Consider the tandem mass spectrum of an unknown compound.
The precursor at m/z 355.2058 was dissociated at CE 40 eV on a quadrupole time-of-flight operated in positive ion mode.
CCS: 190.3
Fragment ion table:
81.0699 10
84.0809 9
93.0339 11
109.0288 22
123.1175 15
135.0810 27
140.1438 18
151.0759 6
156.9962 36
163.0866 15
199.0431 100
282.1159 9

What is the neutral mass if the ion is [M+H]+? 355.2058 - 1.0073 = 354.1985 Da.
Searched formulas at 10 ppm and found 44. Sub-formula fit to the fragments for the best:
C16H24F2N6O +1.6 ppm, 74%
C18H30N2O3S +2.3 ppm, 100%
C16H32F2N2S2 +2.9 ppm, 71%
C13H31ClN6OS +4.7 ppm, 68%
C19H23FN6 +4.8 ppm, 63%
m/z 156.9962 unexplained by C16H24F2N6O; explained by C18H30N2O3S as C6H5O3S+.
C18H30N2O3S was retained as the molecular formula: +2.3 ppm, RDBE 5, best fragment agreement.
Candidate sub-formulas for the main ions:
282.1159 C14H20NO3S+, loss of C4H11N
199.0431 C9H11O3S+, loss of C9H20N2
156.9962 C6H5O3S+, loss of C12H26N2
140.1438 C9H18N+, loss of C9H13NO3S
135.0810 C9H11O+, loss of C9H20N2O2S
123.1175 C9H15+, loss of C9H16N2O3S
93.0339 C6H5O+, loss of C12H26N2O2S
84.0809 C5H10N+, loss of C13H21NO3S; tetrahydropyridinium (piperidine type)
81.0699 C6H9+, loss of C12H22N2O3S
Pretty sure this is CCCOc1ccc(S(=O)(=O)NC2CC(C)(C)NC(C)(C)C2)cc1 - formula checks out as C18H30N2O3S.
